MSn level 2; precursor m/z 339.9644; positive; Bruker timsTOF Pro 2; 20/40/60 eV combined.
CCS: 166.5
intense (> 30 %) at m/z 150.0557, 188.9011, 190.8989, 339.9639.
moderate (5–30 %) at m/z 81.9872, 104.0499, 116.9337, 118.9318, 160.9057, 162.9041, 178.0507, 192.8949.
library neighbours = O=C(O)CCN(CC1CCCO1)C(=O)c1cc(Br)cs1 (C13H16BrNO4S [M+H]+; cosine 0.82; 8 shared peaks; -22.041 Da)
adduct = [M+H]+
formula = C13H10BrNO3S
rdbe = 9
groups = amide, benzene ring, thiophene, aryl bromide
name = 5-bromo-N-(2,3-dihydro-1,4-benzodioxin-6-yl)thiophene-2-carboxamide
smiles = O=C(Nc1ccc2c(c1)OCCO2)c1ccc(Br)s1
